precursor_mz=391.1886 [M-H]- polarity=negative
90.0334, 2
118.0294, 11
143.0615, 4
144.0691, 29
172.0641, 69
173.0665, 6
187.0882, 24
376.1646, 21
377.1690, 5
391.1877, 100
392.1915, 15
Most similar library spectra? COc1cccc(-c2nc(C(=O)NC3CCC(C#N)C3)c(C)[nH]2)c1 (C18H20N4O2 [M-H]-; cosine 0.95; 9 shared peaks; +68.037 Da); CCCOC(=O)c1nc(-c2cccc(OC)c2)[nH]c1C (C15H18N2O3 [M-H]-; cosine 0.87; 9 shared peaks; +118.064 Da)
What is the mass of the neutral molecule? 392.1961
Which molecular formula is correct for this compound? C21H24N6O2
Main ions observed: 376.1646 C20H20N6O2-, 187.0882 C11H11N2O-, 144.0691 C9H8N2-
Which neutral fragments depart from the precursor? CH3 (a methyl radical) to 376.1646
RDB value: 13
Predicted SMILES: COc1cccc(-c2nc(C(=O)NC3CCN(c4ncccn4)CC3)c(C)[nH]2)c1
Instrument: Bruker timsTOF Pro 2
Which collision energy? 20/40/60 eV combined
CCS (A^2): 213.5
